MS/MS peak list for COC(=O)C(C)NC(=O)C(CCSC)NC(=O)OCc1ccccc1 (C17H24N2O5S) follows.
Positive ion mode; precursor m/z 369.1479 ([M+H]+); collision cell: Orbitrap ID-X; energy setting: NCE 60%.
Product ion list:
ProductMz & Rel. Int. & ion \\
91.054 & 100 & C7H7+ \\
74.060 & 22 & C3H8NO+ \\
56.049 & 20 & C3H6N+ \\
86.060 & 14 & C4H8NO+ \\
44.049 & 11 & C2H6N+ \\
99.055 & 4 &  \\
88.039 & 4 & C3H6NO2+ \\
127.086 & 3 & C6H11N2O+ \\
171.076 & 3 & C7H11N2O3+ \\
65.038 & 3 &  \\
